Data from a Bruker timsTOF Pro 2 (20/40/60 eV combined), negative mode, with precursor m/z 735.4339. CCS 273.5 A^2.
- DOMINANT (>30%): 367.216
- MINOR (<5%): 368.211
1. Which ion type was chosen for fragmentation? [2M-H]-
2. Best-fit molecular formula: C21H28N4O2
3. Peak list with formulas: 367.216 C21H27N4O2-
4. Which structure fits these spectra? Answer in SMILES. n1[nH]cc(NC(C)=O)c1C1CCCN(C(=O)c2ccc(C(C)(C)C)cc2)C1
